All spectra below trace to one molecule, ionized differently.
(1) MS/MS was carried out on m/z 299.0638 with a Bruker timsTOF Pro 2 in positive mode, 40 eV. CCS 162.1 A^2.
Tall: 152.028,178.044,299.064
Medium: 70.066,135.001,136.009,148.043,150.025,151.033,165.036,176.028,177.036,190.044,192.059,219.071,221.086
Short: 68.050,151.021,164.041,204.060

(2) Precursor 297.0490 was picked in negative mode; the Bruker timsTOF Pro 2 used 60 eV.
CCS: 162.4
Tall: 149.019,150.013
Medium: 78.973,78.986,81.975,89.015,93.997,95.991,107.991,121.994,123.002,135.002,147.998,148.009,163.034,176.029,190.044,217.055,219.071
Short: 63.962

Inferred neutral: 298.0565 from 299.0638 as [M+H]+; 298.0563 from 297.0490 as [M-H]-
Q: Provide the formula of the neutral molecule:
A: C11H14N4O2S2
Q: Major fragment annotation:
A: from the [M+H]+ precursor, 219.071 C10H11N4S+; 190.044 C9H8N3S+; 178.044 C8H8N3S+; 176.028 C8H6N3S+; 152.028 C6H6N3S+
Q: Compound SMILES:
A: CS(=O)(=O)N1CCC(Nc2ncnc3sccc23)C1
Q: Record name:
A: 1-methanesulfonyl-N-{thieno[2,3-d]pyrimidin-4-yl}pyrrolidin-3-amine
